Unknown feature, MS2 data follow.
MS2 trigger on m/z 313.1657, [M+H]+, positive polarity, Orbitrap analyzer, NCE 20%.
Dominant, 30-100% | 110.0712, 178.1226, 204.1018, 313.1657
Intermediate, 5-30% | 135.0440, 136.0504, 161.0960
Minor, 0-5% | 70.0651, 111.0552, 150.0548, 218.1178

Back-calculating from [M+H]+, 313.1657 - 1.0073 yields a neutral mass of 312.1584 Da.
Tolerance 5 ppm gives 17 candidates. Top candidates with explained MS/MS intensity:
C17H20N4O2 -0.6 ppm, 100%
C8H22FN8O2P -1.0 ppm, 88%
C12H21ClN8 +2.1 ppm, 93%
C10H17FN10O +4.3 ppm, 74%
C14H21FN4O3 -4.3 ppm, 100%
Result: C17H20N4O2 (-0.6 ppm, RDBE 10). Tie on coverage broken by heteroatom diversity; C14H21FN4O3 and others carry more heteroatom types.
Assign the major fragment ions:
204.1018 C12H14NO2+, loss of C5H7N3
178.1226 C11H16NO+, loss of C6H5N3O
161.0960 C11H13O+, loss of C6H8N4O
136.0504 C6H6N3O+, loss of C11H15NO
110.0712 C5H8N3+, loss of C12H13NO2
Each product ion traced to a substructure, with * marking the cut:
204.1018 *C(=O)N1CCCC1c1ccc(OC)cc1
178.1226 *N1CCCC1c1ccc(OC)cc1
161.0960 *CCCC(*)c1ccc(OC)cc1
136.0504 *C(=O)Nc1ccnc(C)n1
ID: COc1ccc(C2CCCN2C(=O)Nc2ccnc(C)n2)cc1  FORMULA: C17H20N4O2
